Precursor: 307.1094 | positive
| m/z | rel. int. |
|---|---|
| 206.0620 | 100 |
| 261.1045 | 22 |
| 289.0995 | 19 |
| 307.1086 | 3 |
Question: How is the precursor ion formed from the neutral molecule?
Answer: [M+H]+
Question: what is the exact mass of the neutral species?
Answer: 306.1016
Question: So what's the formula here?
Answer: C15H15FN2O4
Question: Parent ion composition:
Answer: C15H16FN2O4+
Question: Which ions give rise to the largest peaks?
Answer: 289.0995 C15H14FN2O3+, 261.1045 C14H14FN2O2+, 206.0620 C11H9FNO2+
Question: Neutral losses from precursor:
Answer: H2O (water) to 289.0995; CH2O2 (formic acid (or H2O + CO)) to 261.1045
Question: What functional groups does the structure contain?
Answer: carboxylic acid, amide, lactam, benzene ring, aryl fluoride
Question: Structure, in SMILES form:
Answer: O=C(NC1(C(=O)O)CC1)c1cc(N2CCCC2=O)ccc1F
Question: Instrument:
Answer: Bruker timsTOF Pro 2
Question: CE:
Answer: 20 eV
Question: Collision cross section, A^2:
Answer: 169.6
